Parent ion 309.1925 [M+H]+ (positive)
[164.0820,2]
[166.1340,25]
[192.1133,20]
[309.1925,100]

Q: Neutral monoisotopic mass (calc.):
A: 308.1848
Q: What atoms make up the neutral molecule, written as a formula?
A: C15H24N4O3
Q: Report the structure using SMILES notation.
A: Cn1cncc1C1CCN(C(=O)NCC2COCCO2)CC1
Q: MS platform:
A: Orbitrap ID-X
Q: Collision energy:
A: 20% (normalized)
